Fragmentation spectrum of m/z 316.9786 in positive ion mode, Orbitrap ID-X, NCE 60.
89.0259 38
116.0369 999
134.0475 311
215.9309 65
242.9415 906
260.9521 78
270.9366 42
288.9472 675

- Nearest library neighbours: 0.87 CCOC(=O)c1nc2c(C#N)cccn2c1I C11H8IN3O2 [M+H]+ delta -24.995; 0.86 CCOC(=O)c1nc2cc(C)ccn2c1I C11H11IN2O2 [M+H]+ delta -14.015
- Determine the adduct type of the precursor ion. [M+H]+
- Monoisotopic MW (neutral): 315.9709
- Neutral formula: C10H9IN2O2
- Best-matching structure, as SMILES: CCOC(=O)c1cccn2c(I)cnc12
